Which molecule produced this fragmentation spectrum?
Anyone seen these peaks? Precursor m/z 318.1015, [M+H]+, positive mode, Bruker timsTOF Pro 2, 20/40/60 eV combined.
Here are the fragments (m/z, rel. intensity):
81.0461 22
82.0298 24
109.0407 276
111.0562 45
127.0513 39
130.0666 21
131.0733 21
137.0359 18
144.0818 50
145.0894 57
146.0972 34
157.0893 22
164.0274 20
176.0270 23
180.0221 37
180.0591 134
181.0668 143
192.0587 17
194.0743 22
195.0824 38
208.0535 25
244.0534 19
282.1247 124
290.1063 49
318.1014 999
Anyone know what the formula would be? C16H16ClN3O2
Structure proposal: COc1nccc(C(=O)N2CCCc3ccc(Cl)c(C)c32)n1
